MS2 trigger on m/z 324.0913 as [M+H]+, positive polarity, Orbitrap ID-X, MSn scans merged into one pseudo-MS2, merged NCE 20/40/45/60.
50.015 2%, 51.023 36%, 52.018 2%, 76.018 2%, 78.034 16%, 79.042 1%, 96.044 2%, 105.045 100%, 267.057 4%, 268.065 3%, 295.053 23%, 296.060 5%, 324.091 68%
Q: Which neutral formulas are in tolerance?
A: C16H13N5OS (-0.2 ppm), C16H19ClNO2P (-0.5 ppm), C10H20F3NO3S2 (+1.1 ppm), C15H17NO5S (+4.0 ppm); 30 CHNOPSFCl formulas within 5 ppm
Q: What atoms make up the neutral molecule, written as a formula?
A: C16H13N5OS
Q: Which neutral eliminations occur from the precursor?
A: C2H4 (ethylene) to 296.060
Q: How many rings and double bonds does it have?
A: 13
Q: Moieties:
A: benzene ring; pyridine
Q: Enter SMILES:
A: CCOc1ccccc1-c1nn2c(-c3ccncc3)nnc2s1
